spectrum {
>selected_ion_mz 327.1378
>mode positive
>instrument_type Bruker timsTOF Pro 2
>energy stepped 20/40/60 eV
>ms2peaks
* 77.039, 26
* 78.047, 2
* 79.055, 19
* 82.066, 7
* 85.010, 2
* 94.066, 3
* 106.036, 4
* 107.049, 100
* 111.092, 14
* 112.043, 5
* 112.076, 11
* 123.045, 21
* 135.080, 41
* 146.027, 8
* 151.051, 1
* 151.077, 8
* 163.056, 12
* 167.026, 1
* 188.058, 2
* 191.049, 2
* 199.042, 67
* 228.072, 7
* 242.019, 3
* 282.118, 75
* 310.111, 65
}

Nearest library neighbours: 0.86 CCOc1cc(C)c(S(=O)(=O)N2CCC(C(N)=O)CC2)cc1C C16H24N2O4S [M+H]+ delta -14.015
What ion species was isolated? [M+H]+
Which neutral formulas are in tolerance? C15H22N2O4S (+1.5 ppm), C18H19ClN4 (+2.1 ppm), C10H17F3N6O3 (-2.8 ppm), C8H17ClF2N10 (+3.4 ppm); 53 CHNOPSFCl formulas within 10 ppm
What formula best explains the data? C15H22N2O4S
List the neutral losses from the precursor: CH3NO (formamide (or NH3 + CO)) to 282.118
Substructure-indicative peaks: 77.039 = phenyl
Structure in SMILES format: CCOc1cc(C)ccc1S(=O)(=O)N1CCC(C(N)=O)CC1
What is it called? 1-(2-ethoxy-4-methylbenzenesulfonyl)piperidine-4-carboxamide
